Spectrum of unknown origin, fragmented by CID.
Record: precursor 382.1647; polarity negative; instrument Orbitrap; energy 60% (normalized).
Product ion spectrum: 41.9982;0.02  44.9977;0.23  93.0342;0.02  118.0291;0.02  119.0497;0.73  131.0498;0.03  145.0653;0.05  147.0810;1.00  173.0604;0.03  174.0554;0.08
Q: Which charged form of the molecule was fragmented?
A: [M+HCOO]-
Q: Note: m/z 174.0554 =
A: C10H8NO2-
Q: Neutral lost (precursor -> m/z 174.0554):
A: C12H16O3
Q: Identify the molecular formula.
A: C21H23NO3
Q: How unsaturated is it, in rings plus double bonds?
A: 11
Q: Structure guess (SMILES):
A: COc1cccc(C2(NC(=O)C3CCCc4c(O)cccc43)CC2)c1
